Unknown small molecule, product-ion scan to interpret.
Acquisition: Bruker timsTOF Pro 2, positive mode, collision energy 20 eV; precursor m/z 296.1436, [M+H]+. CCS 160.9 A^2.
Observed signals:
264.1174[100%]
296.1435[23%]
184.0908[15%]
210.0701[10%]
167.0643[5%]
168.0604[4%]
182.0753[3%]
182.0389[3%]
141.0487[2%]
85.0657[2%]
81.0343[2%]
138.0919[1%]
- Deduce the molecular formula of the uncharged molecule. C14H21N3O2S
- Connectivity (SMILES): N1(C(=O)C(OC)C2CC2)CCCN(c2nccs2)CC1
- Best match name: 2-cyclopropyl-2-methoxy-1-[4-(1,3-thiazol-2-yl)-1,4-diazepan-1-yl]ethan-1-one
